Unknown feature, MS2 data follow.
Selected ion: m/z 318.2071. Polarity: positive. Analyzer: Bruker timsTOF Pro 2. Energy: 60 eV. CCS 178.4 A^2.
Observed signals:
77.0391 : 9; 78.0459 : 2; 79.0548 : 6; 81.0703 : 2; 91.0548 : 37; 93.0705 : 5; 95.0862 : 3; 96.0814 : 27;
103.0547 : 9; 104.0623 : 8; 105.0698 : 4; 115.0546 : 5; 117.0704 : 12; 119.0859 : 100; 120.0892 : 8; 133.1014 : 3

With [M+H]+ as the ion type, we get M = 318.2071 - 1.0073 = 317.1998.
Tolerance 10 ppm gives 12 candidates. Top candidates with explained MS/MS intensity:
C12H27N7OS +0.1 ppm, 86%
C19H27NO3 +2.3 ppm, 97%
C17H24FN5 -5.5 ppm, 97%
C13H28N5O2P +5.6 ppm, 89%
C12H24FN7O2 +7.2 ppm, 89%
Coverage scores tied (C19H27NO3, C17H24FN5); formula set to C19H27NO3 (+2.3 ppm, RDBE 7).
So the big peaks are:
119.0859 C9H11+, loss of C10H17NO3
117.0704 C9H9+, loss of C10H19NO3
104.0623 C8H8+, loss of C11H20NO3
103.0547 C8H7+, loss of C11H21NO3
96.0814 C6H10N+, loss of C13H18O3
91.0548 C7H7+, loss of C12H21NO3; benzyl/tropylium
77.0391 C6H5+, loss of C13H23NO3; phenyl
Parts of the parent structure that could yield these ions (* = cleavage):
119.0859 *Cc1ccc(C)cc1C
117.0704 *Cc1ccc(C)cc1C
104.0623 *c1ccc(C)cc1C
103.0547 *c1ccc(C)cc1C
Hit: 2-{1-[3-(2,4-dimethylphenyl)propanoyl]azepan-4-yl}acetic acid, C19H27NO3, Cc1ccc(CCC(=O)N2CCCC(CC(=O)O)CC2)c(C)c1
